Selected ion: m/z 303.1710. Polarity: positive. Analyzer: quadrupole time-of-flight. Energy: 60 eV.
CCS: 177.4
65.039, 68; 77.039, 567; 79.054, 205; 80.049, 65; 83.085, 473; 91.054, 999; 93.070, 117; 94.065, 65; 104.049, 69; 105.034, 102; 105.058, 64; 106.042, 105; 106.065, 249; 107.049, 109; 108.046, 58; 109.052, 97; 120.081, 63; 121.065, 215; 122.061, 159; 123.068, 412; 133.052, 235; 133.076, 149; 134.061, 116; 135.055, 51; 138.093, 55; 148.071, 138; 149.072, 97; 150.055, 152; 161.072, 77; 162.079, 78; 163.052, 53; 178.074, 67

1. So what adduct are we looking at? [M+H]+
2. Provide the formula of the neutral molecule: C17H22N2O3
3. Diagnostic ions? 77.039 = phenyl
4. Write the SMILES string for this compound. COc1cc(C)ccc1OCc1noc(C2CCCCC2)n1
